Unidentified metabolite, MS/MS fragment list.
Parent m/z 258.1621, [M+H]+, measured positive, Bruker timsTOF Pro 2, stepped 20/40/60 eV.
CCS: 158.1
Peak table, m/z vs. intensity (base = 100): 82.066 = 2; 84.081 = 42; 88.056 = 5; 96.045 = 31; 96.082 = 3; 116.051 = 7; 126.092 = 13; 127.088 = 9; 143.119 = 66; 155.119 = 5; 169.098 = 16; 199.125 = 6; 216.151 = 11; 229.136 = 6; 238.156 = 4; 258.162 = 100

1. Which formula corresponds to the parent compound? C12H20FN3O2
2. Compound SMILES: CC(=O)NC1CCCN(C(=O)C2(F)CCNC2)C1
